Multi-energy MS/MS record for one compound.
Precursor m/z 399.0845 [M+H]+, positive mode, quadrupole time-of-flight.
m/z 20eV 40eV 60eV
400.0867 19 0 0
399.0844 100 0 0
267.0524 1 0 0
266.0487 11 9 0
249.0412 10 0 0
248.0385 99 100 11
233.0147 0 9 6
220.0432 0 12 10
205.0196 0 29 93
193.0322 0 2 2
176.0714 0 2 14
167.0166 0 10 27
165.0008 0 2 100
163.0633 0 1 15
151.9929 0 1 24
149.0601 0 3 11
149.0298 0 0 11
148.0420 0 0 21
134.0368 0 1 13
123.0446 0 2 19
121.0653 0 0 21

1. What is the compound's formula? C20H18N2O3S2
2. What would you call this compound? 4-[2-(2,3-dimethoxyphenyl)-1,3-thiazole-4-carbonyl]-3,4-dihydro-2H-1,4-benzothiazine
3. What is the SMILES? COc1cccc(-c2nc(C(=O)N3CCSc4ccccc43)cs2)c1OC
